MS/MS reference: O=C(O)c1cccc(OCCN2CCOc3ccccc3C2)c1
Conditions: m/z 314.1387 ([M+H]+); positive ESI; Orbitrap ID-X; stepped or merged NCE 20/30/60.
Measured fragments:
Dominant: 70.0650 [C4H8N+]	208.0970 [C11H14NO3+]	314.1385 [C18H20NO4+] | Intermediate: 42.0338 [C2H4N+]	44.0495 [C2H6N+]	56.0494 [C3H6N+]	91.0541 [C7H7+]	119.0491 [C8H7O+]	133.0648 [C9H9O+]	134.0727 [C9H10O+]	152.1070 [C9H14NO+]	163.0390 [C9H7O3+]	176.1072 [C11H14NO+]	188.0708 [C11H10NO2+]	206.0814 [C11H12NO3+]	296.1284 [C18H18NO3+]
